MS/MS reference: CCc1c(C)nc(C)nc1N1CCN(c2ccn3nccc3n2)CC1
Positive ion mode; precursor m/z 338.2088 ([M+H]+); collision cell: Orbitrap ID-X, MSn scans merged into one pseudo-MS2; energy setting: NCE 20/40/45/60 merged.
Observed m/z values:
intense at m/z 178.1338, 187.0978, 338.2083.
moderate at m/z 148.0867, 161.0821, 163.1102.
faint at m/z 96.0805, 109.0758, 118.0398, 134.0711, 137.1072, 162.1025.
